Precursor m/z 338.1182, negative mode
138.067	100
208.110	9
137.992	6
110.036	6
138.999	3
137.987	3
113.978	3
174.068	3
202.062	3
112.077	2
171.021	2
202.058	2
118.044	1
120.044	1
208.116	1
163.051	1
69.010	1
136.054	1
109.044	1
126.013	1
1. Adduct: [M-H]-
2. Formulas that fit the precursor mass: C15H21N3O4S (+0.6 ppm), C13H23F2N3OS2 (+1.2 ppm), C17H23Cl2N3 (-4.2 ppm), C16H22NO5P (+5.7 ppm); 59 CHNOPSFCl formulas within 10 ppm
3. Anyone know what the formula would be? C15H21N3O4S
4. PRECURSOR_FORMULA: C15H20N3O4S-
5. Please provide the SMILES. COC(=O)Cc1csc(NC(=O)C2CCCN2C(=O)C(C)C)n1
6. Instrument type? Bruker timsTOF Pro 2
7. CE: 60 eV
8. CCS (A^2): 185.7
